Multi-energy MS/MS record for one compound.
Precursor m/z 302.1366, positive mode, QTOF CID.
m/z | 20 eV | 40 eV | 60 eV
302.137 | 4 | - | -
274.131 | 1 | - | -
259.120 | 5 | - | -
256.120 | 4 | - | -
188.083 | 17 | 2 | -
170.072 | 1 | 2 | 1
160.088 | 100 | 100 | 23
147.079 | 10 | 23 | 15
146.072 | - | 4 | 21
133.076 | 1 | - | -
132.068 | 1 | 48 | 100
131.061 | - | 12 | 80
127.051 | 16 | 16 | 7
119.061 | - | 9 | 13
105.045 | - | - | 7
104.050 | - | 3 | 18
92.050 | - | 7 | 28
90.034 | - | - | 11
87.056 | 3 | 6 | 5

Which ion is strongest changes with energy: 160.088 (C9H10N3+) at the low end, 132.068 (C8H8N2+) at the high end.
Adduct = [M+H]+
Fragments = 188.083 C10H10N3O+; 160.088 C9H10N3+; 146.072 C8H8N3+; 132.068 C8H8N2+; 131.061 C8H7N2+; 127.051 C5H7N2O2+; 119.061 C7H7N2+; 104.050 C7H6N+
Formula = C13H15N7O2
Smiles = Cc1nnnn1-c1cccc(NCC(=O)N2CCNC2=O)c1
